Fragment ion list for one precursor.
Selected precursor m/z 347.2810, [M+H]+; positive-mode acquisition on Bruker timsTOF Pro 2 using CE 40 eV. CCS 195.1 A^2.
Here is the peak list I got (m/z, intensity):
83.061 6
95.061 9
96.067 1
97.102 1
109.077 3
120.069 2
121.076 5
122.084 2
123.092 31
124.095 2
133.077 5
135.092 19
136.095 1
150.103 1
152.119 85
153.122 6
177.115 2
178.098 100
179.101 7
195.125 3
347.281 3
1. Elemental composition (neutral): C20H34N4O
2. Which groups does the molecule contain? urea, pyrrolidine, imidazole
3. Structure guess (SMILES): Cn1ccnc1C1CCN(C(=O)NC2CCCC(C(C)(C)C)CC2)C1
4. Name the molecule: N-(4-tert-butylcycloheptyl)-3-(1-methyl-1H-imidazol-2-yl)pyrrolidine-1-carboxamide
